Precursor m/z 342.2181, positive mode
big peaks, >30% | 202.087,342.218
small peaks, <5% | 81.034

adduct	[M+H]+
formula	C20H27N3O2
precursor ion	C20H28N3O2+
smiles	Cc1cc(C(=O)NC2CCN3CCCCC23)c(C)n1Cc1ccco1
instrument	Bruker timsTOF Pro 2
collision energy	20 eV
ccs	192.4
